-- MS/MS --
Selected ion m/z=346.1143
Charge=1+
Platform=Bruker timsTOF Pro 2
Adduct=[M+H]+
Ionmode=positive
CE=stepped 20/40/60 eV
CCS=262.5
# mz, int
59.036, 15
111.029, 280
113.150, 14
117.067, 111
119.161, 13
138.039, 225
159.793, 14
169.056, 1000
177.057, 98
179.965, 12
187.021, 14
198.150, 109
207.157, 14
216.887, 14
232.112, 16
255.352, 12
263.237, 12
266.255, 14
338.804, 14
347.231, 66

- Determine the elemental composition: C15H23NO4S2
- Predicted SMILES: O=S(=O)(CCC1CCOCC1)N1CCOC(c2cccs2)C1
